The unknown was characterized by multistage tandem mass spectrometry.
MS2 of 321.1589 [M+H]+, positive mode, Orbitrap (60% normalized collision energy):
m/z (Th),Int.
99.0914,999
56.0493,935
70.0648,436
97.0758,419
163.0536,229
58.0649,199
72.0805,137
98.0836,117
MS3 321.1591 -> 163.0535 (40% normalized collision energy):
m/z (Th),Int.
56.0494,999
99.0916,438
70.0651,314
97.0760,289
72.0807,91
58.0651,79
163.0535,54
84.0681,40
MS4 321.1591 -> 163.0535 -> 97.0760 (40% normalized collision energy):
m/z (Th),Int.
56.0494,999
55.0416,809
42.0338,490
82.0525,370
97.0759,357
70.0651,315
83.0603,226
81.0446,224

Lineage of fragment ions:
C12H25N4O4S+ -(C7H14N2O2)-> C5H11N2O2S+ -(H2O2S)-> C5H9N2+
Elemental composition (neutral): C12H24N4O4S. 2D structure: CC(C(=O)O)N1CCN(S(=O)(=O)N2CCN(C)CC2)CC1. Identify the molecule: 2-{4-[(4-methylpiperazin-1-yl)sulfonyl]piperazin-1-yl}propanoic acid.
